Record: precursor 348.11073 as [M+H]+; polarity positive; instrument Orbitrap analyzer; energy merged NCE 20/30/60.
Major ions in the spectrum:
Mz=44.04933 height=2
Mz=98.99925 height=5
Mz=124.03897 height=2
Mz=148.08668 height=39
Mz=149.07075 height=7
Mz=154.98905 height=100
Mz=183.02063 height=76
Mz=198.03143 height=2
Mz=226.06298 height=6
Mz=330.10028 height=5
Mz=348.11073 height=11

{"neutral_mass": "347.1037", "precursor_ion": "C17H19ClN3O3+", "fragments": "183.02063 C9H8ClO2+; 154.98905 C7H4ClO2+; 148.08668 C8H10N3+", "formula": "C17H18ClN3O3", "rdbe": "10", "groups": "amide; benzene ring; pyridine; aryl chloride", "smiles": "Clc1cc(C(=O)NCCNC(=O)c2ccccn2)ccc1OCC"}
